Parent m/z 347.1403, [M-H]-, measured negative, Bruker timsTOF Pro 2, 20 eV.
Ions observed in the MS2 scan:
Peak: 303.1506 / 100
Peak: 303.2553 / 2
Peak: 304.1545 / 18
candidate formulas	C21H20N2O3 (+0.5 ppm), C11H18F6N6 (-6.1 ppm), C12H23F3N2O6 (-9.3 ppm), C16H18F2N6O (-9.9 ppm); 70 CHNOPSFCl formulas within 10 ppm
formula	C21H20N2O3
fragments	303.1506 C20H19N2O-
groups	carboxylic acid, amide, benzene ring, indole, piperidine
smiles	O=C(c1cccc2cc[nH]c12)N1CCC(C(=O)O)(c2ccccc2)CC1
name	1-(1H-indole-7-carbonyl)-4-phenylpiperidine-4-carboxylic acid
